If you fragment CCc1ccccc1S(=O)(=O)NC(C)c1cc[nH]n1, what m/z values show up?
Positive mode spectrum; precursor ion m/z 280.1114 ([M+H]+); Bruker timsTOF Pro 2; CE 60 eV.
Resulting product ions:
30-100%	95.0611
5-30%	68.0502 69.0455
0-5%	77.0397 96.0601
